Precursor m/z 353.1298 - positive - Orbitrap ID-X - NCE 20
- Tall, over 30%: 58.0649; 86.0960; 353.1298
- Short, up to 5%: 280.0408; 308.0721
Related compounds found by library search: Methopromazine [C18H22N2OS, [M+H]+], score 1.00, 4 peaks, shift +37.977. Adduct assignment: [M+H]+. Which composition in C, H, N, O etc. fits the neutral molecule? C18H19F3N2S. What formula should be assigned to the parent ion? C18H20F3N2S+. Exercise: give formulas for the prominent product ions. 86.0960 C5H12N+, 58.0649 C3H8N+. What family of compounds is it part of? Organoheterocyclic compounds > Benzothiazines > Phenothiazines. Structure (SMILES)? CN(C)CCCN1c2ccccc2Sc2ccc(C(F)(F)F)cc21. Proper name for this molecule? triflupromazine.
